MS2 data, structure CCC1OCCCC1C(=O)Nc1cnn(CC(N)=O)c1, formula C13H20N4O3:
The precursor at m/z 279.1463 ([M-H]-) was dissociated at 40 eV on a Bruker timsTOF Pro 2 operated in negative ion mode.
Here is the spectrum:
HIGH (over 30%): 108.021 [C4H2N3O-] | MID (5 to 30%): 209.130, 95.026 [C4H3N2O-], 221.117 | LOW (up to 5%): 81.034 [C5H5O-], 112.051 [C4H6N3O-], 279.145 [C13H19N4O3-], 122.035 [C5H4N3O-], 182.119
